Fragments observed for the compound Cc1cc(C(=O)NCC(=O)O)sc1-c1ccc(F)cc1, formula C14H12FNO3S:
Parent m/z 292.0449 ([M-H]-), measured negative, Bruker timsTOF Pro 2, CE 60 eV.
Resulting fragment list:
219.0392  4
203.0317  6 <C12H8FS->
201.0156  4 <C12H6FS->
198.0531  9
191.0330  62 <C11H8FS->
190.0350  12
190.0223  63
189.0180  5 <C11H6FS->
175.0014  100 <C10H4FS->
159.0605  37
151.0029  45
133.0455  14
114.0003  22
113.0405  3
